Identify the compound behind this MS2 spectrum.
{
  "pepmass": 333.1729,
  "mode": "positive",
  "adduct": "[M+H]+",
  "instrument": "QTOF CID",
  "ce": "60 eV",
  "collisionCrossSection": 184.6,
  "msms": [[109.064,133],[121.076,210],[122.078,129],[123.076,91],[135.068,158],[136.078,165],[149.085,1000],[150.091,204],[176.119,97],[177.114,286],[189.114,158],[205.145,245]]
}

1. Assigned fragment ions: 205.145 C11H17N4+; 109.064 C7H9O+
2. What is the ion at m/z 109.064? C7H9O+
3. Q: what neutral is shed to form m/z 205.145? C6H5FO2
4. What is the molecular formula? C17H21FN4O2
5. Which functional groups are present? alcohol, benzene ring, pyrrolidine, pyrimidine, aryl fluoride
6. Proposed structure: C1CCCN1c1cc(NCC(O)COc2cccc(F)c2)ncn1
7. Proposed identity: 1-(3-fluorophenoxy)-3-{[6-(pyrrolidin-1-yl)pyrimidin-4-yl]amino}propan-2-ol
